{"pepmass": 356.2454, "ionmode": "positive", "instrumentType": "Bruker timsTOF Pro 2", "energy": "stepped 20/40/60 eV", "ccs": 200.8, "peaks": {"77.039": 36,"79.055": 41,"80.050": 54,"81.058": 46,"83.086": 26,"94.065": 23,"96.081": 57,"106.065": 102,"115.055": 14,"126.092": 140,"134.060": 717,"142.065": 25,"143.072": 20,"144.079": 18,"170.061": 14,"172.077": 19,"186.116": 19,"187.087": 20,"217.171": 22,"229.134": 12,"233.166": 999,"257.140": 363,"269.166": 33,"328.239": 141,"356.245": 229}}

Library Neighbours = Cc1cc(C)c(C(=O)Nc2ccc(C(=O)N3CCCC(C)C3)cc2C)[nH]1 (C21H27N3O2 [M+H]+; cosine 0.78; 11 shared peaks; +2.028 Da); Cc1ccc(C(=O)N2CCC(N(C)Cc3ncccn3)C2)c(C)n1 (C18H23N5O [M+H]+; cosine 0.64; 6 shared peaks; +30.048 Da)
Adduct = [M+H]+
Neutral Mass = 355.2372
Candidate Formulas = C20H29N5O (+2.6 ppm), C12H33N7O3S (+4.4 ppm), C19H33NO5 (+6.3 ppm), C13H34N5O4P (+9.2 ppm); 17 CHNOPSFCl formulas within 10 ppm
Formula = C20H29N5O
Diagnostic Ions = 77.039 = phenyl
Groups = amide, aniline nitrogen, benzene ring, piperidine
Smiles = c1cc(C(=O)N2CCC(C)CC2)cc(C)c1NCc1cn(C(C)C)nn1
